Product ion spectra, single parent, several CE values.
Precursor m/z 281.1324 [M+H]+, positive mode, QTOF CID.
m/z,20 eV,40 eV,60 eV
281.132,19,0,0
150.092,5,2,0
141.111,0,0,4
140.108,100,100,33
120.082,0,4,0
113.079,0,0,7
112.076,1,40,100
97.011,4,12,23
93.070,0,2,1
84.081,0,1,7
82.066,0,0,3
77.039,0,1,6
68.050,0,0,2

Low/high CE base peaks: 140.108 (C8H14NO+) / 112.076 (C6H10NO+).
fragments: 140.108 C8H14NO+; 112.076 C6H10NO+; 97.011 C5H5S+
formula: C14H20N2O2S
smiles: O=C(NCc1cccs1)C1(N2CCOCC2)CCC1
